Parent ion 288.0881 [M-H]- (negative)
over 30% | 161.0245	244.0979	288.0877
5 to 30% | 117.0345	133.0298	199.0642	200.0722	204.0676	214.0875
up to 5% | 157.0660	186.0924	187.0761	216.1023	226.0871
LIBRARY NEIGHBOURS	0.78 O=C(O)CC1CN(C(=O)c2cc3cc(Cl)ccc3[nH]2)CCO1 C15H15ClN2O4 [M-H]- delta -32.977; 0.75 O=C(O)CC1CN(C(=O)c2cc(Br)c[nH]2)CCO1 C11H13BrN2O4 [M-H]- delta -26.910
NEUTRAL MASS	289.0950
CANDIDATE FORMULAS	C15H15NO5 (+1.2 ppm), C8H12FN7O4 (+6.6 ppm), C9H17F2NO7 (-6.7 ppm); 34 CHNOPSFCl formulas within 10 ppm
FORMULA	C15H15NO5
PRECURSOR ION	C15H14NO5-
NEUTRAL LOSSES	CO2 (carbon dioxide) to 244.0979
SMILES	O=C(O)CC1CN(C(=O)c2coc3ccccc23)CCO1
NAME	2-[4-(1-benzofuran-3-carbonyl)morpholin-2-yl]acetic acid
INSTRUMENT	Bruker timsTOF Pro 2
COLLISION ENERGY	20 eV
CCS	168.5
